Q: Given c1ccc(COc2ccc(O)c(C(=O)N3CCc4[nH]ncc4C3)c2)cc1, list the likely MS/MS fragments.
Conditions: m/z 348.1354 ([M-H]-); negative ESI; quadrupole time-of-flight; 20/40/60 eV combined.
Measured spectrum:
257.081	100
120.057	18
151.030	16
136.017	14
120.061	6
240.076	5
258.073	4
146.027	4
240.080	4
258.079	3
162.017	3
163.027	3
176.035	3
160.041	2
151.026	2
256.076	2
CCS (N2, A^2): 180.1
